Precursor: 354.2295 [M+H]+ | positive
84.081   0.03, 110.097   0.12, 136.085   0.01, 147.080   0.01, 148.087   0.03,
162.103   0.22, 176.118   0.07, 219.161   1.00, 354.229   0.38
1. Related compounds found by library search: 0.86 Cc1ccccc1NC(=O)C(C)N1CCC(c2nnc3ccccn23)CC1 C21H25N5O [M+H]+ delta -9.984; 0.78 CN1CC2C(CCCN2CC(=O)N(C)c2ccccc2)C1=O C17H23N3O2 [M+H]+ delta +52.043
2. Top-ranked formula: C20H27N5O
3. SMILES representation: CC(C(=O)N(C)c1ccccc1)N1CCC(c2n[nH]c(C3CC3)n2)CC1
4. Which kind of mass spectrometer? Bruker timsTOF Pro 2
5. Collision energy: 20/40/60 eV combined
6. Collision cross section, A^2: 188.8
